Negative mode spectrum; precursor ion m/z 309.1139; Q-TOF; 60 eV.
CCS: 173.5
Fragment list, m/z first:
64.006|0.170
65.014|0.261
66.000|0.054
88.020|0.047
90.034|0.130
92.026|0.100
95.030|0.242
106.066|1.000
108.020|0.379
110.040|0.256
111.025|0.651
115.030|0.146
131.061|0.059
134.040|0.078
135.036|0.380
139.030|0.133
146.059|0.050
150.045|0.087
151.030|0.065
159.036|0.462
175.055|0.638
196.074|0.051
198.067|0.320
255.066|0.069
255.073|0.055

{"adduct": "[M-H]-", "formula": "C17H15FN4O", "smiles": "Cc1ccc(C(=O)Nc2ccnn2-c2cccc(F)c2)c(C)n1", "name": "N-[1-(3-fluorophenyl)-1H-pyrazol-5-yl]-2,6-dimethylpyridine-3-carboxamide"}
